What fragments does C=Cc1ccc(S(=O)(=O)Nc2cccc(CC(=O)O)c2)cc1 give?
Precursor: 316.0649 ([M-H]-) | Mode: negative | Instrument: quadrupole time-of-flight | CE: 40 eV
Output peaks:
66.0356(8%),103.0554(43%) C8H7-
105.0585(6%) C7H7N-,106.0656(6%) C7H8N-
117.0701(3%),119.0499(32%) C8H7O-
167.0172(100%) C8H7O2S-,168.0806(5%)
206.0978(4%),208.1136(29%)
271.0670(4%) C15H13NO2S-,272.0758(12%) C15H14NO2S-
CCS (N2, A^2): 172.7
